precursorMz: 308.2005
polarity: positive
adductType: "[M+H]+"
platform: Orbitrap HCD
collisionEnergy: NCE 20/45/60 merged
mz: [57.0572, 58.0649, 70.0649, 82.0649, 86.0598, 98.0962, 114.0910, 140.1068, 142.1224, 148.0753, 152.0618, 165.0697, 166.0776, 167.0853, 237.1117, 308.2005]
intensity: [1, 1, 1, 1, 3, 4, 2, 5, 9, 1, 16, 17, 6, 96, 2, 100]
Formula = C21H25NO
Fragments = 167.0853 C13H11+; 166.0776 C13H10+; 165.0697 C13H9+; 142.1224 C8H16NO+; 140.1068 C8H14NO+
Smiles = CN1C2CCC1CC(OC(c1ccccc1)c1ccccc1)C2
Name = benztropine
